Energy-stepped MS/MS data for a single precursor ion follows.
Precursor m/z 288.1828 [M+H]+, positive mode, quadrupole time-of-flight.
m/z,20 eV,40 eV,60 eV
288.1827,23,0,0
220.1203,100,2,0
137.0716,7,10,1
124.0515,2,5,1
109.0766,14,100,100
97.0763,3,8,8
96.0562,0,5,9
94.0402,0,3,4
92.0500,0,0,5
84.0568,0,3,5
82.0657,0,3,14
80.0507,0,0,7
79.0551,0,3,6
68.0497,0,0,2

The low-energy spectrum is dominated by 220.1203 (C10H14N5O+), the high-energy spectrum by 109.0766 (C6H9N2+).
formula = C15H21N5O
smiles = Cc1cc(C)n(CC(=O)Nc2ccnn2C2CCCC2)n1
